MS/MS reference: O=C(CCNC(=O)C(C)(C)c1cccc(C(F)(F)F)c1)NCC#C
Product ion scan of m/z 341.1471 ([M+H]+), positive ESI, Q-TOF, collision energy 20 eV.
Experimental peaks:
187.073:36[C10H10F3+] 244.095:16[C12H13F3NO+] 286.106:100[C14H15F3NO2+] 341.149:6[C17H20F3N2O2+]
